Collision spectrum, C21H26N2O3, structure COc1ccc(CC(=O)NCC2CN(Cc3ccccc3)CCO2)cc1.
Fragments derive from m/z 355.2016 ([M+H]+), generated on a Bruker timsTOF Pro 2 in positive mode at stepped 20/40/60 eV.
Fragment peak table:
65.039	2	C5H5+
91.055	100	C7H7+
98.060	5	C5H8NO+
100.076	5	C5H10NO+
117.103	5	C5H13N2O+
121.065	22	C8H9O+
190.123	9	C12H16NO+
207.150	9	C12H19N2O+
211.112	5
355.203	90	C21H27N2O3+
